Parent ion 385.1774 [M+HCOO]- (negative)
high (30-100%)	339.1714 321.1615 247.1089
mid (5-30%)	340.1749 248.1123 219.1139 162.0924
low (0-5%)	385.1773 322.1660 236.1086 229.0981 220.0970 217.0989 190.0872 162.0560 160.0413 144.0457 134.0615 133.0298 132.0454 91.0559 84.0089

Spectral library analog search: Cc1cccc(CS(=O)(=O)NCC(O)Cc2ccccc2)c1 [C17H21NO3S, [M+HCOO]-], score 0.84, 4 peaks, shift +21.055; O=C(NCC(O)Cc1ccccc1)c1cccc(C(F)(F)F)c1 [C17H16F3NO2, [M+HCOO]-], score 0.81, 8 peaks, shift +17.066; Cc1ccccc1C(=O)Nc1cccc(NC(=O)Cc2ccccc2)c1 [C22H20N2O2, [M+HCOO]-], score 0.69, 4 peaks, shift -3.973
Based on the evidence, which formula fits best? C20H24N2O3
Which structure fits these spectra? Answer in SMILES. CCCNC(=O)c1cccc(C(=O)NCC(O)Cc2ccccc2)c1
MS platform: Bruker timsTOF Pro 2
Which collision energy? stepped 20/40/60 eV
Collision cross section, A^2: 198.0
